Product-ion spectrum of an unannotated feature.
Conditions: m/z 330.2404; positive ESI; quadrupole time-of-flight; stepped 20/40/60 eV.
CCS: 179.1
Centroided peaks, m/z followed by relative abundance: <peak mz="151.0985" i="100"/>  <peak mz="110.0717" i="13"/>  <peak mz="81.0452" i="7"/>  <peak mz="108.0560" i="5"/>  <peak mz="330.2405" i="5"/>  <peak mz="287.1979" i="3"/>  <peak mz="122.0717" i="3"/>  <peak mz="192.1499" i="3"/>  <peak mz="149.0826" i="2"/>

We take [M+H]+, so the intact neutral weighs 330.2404 - 1.0073 = 329.2331 Da.
We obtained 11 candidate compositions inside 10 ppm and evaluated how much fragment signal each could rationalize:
C17H27N7 +1.0 ppm, 100%
C14H28FN7O -2.5 ppm, 96%
C14H31N7S -9.2 ppm, 96%
Best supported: C17H27N7, mass error +1.0 ppm, RDBE 8.
My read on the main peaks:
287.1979 C15H23N6+, loss of C2H5N
151.0985 C7H11N4+, loss of C10H17N3
110.0717 C5H8N3+, loss of C12H20N4
108.0560 C5H6N3+, loss of C12H22N4
81.0452 C4H5N2+, loss of C13H23N5
Portions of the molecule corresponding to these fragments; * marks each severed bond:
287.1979 *CCC(CN(C)Cc1nccc(N)n1)C(*)c1cnn(C)c1
151.0985 *CN(C)Cc1nccc(N)n1
110.0717 *Cc1nccc(N)n1
108.0560 *Cc1nccc(N)n1
Pretty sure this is CN(Cc1nccc(N)n1)CC1CCCN(C)C1c1cnn(C)c1 - formula checks out as C17H27N7.
